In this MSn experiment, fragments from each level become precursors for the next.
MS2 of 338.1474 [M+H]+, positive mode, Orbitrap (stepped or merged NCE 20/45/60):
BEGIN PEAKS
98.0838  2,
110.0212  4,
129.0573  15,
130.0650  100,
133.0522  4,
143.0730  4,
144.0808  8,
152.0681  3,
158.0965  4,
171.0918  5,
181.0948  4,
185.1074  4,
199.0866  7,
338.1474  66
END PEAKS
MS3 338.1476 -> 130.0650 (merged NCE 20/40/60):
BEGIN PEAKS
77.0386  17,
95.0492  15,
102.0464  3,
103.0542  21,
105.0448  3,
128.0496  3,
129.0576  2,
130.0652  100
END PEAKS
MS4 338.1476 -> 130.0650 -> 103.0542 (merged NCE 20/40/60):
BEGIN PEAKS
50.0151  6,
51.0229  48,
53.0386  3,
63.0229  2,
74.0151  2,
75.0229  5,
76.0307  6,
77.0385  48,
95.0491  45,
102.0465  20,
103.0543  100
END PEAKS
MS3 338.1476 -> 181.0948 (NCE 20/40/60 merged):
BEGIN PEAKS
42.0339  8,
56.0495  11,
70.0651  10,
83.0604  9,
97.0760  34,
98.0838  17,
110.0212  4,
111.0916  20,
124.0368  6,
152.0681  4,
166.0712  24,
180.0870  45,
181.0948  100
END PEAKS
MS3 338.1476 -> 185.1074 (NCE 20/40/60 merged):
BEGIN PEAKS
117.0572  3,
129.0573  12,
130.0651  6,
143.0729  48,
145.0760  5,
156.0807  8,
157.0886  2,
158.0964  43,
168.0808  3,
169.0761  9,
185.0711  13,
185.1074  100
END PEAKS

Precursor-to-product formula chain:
C17H19F3N3O+ -(C8H11F3N2O)-> C9H8N+ -(CHN)-> C8H7+
C17H19F3N3O+ -(C10H7NO)-> C7H12F3N2+
C17H19F3N3O+ -(C5H6F3NO)-> C12H13N2+
Q: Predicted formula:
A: C17H18F3N3O
Q: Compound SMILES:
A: CC1CN(C(=O)c2ccnc3ccccc23)CCN1CC(F)(F)F
